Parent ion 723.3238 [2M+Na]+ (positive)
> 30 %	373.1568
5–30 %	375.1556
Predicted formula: C18H26N2O3S. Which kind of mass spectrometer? Bruker timsTOF Pro 2. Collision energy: 20/40/60 eV combined. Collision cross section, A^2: 261.3.
